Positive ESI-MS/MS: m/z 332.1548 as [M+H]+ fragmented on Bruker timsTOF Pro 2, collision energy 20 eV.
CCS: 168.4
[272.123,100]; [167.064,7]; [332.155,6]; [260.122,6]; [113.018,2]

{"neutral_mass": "331.1467", "formula": "C16H21N5OS", "groups": "aniline nitrogen; urea; benzene ring; piperidine; thiazole", "smiles": "NC(=O)NCc1ccc(NC2CCN(c3nccs3)CC2)cc1"}
